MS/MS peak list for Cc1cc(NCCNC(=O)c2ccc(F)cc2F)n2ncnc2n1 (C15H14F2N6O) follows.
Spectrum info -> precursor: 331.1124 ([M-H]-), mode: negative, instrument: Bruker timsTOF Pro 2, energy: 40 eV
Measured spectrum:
Mz = [83.0355, 93.0143, 106.0390, 107.0366, 113.0210, 148.0627, 174.0765];
h = [0.24, 0.04, 0.05, 0.03, 0.10, 1.00, 0.03];
ann = ["", "C6H2F-", "", "", "C6H3F2-", "C6H6N5-", ""]
Ion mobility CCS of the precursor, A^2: 186.1
